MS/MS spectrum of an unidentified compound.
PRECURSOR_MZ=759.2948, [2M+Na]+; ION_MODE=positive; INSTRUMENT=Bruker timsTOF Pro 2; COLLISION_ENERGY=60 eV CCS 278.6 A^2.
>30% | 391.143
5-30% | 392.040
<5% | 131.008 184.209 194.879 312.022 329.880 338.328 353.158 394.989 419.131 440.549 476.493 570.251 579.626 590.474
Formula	C21H21FN2O3
Smiles	Cc1ccccc1C1CN(C(=O)c2cc3c(cc2F)NC(=O)CC3)CCO1
